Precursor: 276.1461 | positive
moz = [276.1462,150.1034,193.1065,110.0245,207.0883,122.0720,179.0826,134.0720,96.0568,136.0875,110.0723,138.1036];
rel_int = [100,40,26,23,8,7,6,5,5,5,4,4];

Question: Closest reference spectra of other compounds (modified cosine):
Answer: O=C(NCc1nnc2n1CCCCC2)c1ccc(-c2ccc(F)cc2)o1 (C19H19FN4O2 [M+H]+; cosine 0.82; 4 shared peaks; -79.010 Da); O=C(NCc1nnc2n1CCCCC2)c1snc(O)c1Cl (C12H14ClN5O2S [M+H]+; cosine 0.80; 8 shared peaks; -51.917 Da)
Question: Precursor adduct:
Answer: [M+H]+
Question: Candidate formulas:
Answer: C13H17N5O2 (+2.2 ppm), C12H22ClN3O2 (-4.5 ppm), C7H19F2N5O4 (-6.1 ppm); 11 CHNOPSFCl formulas within 10 ppm
Question: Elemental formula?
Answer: C13H17N5O2
Question: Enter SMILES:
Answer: Cc1nc(C2CCCCN2C(=O)c2cc(C)on2)n[nH]1
Question: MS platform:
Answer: Bruker timsTOF Pro 2
Question: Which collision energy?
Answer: 20/40/60 eV combined
Question: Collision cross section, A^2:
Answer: 165.1
